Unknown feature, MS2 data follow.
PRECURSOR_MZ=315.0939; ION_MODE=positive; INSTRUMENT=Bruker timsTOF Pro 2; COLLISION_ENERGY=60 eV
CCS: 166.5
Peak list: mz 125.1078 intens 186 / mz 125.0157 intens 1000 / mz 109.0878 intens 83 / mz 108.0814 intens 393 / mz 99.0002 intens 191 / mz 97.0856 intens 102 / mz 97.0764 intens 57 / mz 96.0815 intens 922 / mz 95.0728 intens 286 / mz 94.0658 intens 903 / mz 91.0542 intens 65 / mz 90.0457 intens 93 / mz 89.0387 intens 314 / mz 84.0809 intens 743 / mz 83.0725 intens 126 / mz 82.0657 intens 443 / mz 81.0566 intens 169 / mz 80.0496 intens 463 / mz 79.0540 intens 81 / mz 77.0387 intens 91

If [M+H]+ is correct, the neutral compound is 315.0939 - 1.0073 = 314.0866 Da.
Formula: C14H19ClN2O2S, +3.3 ppm, RDBE 6 (one of 67 candidates at 10 ppm).
With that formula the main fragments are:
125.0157 C7H6Cl+, loss of C7H14N2O2S; chlorobenzyl
108.0814 C7H10N+, loss of C7H10ClNO2S
96.0815 C6H10N+, loss of C8H10ClNO2S
94.0658 C6H8N+, loss of C8H12ClNO2S
84.0809 C5H10N+, loss of C9H10ClNO2S; tetrahydropyridinium (piperidine type)
82.0657 C5H8N+, loss of C9H12ClNO2S
80.0496 C5H6N+, loss of C9H14ClNO2S
Structure: Cc1cccc(S(=O)(=O)N2CCCC3CNCC32)c1Cl (C14H19ClN2O2S).
Isomers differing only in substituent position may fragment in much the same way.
